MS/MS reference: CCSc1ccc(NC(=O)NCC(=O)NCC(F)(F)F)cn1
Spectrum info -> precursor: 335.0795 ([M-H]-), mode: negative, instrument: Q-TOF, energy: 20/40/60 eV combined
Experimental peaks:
strong (>30%): 155.044 [C4H6F3N2O-] 161.017 [C8H5N2S-] 181.024 [C5H4F3N2O2-]
medium (5-30%): 68.997 [CF3-] 124.010 [C5H4N2S-] 135.038 [C4H5F2N2O-] 153.049 [C7H9N2S-]
weak (<5%): 103.995 [C3F2NO-] 115.031 [C4H4FN2O-]
